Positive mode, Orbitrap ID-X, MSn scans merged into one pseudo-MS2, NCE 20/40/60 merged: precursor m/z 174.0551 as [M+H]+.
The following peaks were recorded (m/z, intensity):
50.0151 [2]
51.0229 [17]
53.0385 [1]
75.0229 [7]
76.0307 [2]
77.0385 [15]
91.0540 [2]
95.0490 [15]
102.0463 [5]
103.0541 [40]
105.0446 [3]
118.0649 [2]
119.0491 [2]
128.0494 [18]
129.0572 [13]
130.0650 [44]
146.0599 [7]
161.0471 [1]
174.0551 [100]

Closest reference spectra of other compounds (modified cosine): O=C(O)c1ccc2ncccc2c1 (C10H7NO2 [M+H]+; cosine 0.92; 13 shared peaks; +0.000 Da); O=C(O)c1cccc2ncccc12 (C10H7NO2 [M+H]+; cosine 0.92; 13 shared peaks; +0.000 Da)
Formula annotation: C10H7NO2
What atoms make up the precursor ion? C10H8NO2+
Assign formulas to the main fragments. 146.0599 C9H8NO+, 130.0650 C9H8N+, 129.0572 C9H7N+, 128.0494 C9H6N+, 77.0385 C6H5+
Determine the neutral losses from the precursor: CO (carbon monoxide) to 146.0599; CO2 (carbon dioxide) to 130.0650; CH2O2 (formic acid (or H2O + CO)) to 128.0494
functional_groups: carboxylic acid; benzene ring; pyridine
Connectivity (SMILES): O=C(O)c1ccc2cnccc2c1
Name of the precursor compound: Isoquinoline-6-carboxylic acid
